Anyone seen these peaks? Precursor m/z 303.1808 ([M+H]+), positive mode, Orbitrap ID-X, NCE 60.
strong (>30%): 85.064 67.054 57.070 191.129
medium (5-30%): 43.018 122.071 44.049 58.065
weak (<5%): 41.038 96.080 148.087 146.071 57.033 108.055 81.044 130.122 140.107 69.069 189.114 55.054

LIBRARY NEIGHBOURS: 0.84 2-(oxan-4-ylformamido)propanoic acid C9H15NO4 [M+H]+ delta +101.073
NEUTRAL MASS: 302.1743
FORMULA: C16H22N4O2
PRECURSOR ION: C16H23N4O2+
FRAGMENTS: 191.129 C10H15N4+; 122.071 C6H8N3+; 85.064 C5H9O+; 67.054 C5H7+; 58.065 C3H8N+; 57.070 C4H9+; 44.049 C2H6N+; 43.018 C2H3O+
DIAGNOSTIC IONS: 57.070 = butyl cation
SMILES: n1cccnc1N1CC2CN(C(=O)C3CCCCO3)CC2C1
